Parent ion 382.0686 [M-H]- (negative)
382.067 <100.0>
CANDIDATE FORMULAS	C19H17N3O2S2 (-0.9 ppm), C10H14F5N3O7 (+1.8 ppm), C15H17ClF3NO5 (+3.0 ppm), C17H8F3N7O (+4.3 ppm); 78 CHNOPSFCl formulas within 5 ppm
FORMULA	C19H17N3O2S2
INSTRUMENT	Orbitrap ID-X
COLLISION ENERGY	20% (normalized)
